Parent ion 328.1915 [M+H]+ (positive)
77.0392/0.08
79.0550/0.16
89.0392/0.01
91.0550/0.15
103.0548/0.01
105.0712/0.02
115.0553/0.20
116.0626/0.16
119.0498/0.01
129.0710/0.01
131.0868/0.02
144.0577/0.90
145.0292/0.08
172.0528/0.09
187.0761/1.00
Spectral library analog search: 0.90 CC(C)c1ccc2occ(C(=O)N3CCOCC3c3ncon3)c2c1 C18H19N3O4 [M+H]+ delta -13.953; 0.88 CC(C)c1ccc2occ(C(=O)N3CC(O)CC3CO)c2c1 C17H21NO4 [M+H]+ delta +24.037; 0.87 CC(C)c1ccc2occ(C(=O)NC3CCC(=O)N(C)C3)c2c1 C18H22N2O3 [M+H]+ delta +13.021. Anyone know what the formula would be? C20H25NO3. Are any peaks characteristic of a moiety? 91.0550 = benzyl/tropylium; 77.0392 = phenyl. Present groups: amide; alcohol; benzene ring; pyrrolidine; furan. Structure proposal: CC(C)c1ccc2occ(C(=O)N3CCC(O)C34CCCC4)c2c1. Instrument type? Bruker timsTOF Pro 2. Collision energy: 60 eV. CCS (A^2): 182.3.
